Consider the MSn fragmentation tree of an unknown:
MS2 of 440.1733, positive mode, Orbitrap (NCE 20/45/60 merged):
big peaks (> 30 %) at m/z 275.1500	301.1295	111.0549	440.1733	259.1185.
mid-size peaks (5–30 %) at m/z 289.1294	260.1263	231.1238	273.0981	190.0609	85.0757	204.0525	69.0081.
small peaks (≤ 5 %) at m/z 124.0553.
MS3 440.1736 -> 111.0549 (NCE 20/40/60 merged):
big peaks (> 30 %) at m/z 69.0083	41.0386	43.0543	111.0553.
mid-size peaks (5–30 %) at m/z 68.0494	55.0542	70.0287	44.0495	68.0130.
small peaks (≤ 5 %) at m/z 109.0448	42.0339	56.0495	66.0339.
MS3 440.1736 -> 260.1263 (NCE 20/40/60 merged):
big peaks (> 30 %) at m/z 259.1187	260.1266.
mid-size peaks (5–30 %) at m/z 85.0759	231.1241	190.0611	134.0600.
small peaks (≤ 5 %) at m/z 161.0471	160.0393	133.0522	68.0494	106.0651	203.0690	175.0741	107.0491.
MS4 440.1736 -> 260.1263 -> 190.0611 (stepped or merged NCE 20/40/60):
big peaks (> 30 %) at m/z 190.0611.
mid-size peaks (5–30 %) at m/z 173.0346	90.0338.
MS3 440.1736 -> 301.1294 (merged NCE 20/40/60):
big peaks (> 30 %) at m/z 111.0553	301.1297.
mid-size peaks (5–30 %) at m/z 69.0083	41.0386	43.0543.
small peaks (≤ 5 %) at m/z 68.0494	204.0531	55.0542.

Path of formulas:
C22H23FN5O4+ -(C9H7FNO2)-> C13H16N4O2+
C22H23FN5O4+ -(C7H6FNO)-> C15H17N4O3+
1. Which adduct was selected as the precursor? [M+H]+
2. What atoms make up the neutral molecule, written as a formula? C22H22FN5O4
3. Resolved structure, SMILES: CCCc1nc2c3cc(OC)c(OC)cc3n(CC(=O)Nc3ccc(F)cc3)c(=O)n2n1
